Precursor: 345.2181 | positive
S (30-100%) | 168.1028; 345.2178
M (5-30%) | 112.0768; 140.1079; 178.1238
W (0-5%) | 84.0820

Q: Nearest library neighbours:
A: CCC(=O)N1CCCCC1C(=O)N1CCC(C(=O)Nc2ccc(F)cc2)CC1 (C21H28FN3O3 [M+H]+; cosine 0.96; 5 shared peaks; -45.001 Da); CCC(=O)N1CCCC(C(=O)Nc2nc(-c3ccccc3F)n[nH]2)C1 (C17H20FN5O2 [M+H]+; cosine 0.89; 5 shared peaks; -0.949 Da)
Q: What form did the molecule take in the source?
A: [M+H]+
Q: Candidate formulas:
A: C20H28N2O3 (+2.4 ppm), C19H33ClO3 (-2.9 ppm), C17H32ClF3O (+4.2 ppm), C15H28F4N2O2 (+6.2 ppm), C13H25FN8O2 (+6.9 ppm); 26 CHNOPSFCl formulas within 10 ppm
Q: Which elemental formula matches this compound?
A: C20H28N2O3
Q: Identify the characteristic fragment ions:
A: 84.0820 = tetrahydropyridinium (piperidine type)
Q: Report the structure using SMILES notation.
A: CCC(=O)N1CCCC(C(=O)N2CCCc3c(C)ccc(OC)c32)C1
Q: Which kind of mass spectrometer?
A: Bruker timsTOF Pro 2
Q: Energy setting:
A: 20 eV
Q: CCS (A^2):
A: 181.5
